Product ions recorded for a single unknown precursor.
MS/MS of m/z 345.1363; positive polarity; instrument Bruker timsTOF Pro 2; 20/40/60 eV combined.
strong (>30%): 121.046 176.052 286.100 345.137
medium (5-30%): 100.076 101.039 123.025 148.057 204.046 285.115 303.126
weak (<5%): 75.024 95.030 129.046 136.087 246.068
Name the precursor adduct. [M+H]+
Which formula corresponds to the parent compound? C17H17FN4O3
Connectivity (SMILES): CC(=O)NC(C)(C)c1noc(Cc2coc(-c3ccc(F)cc3)n2)n1
